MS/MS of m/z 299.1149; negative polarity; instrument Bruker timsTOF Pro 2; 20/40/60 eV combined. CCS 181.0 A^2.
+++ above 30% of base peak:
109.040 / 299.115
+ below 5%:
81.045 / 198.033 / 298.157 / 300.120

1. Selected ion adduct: [M-H]-
2. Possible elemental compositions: C15H16N4O3 (-0.2 ppm), C10H16F4N4O2 (+4.1 ppm), C10H25ClN4S2 (+4.2 ppm), C9H21ClN4O5 (+7.1 ppm); 37 CHNOPSFCl formulas within 10 ppm
3. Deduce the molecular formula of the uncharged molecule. C15H16N4O3
4. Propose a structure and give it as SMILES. Cc1cc(C(=O)NC2CCOC2c2cccnc2)nc(O)n1
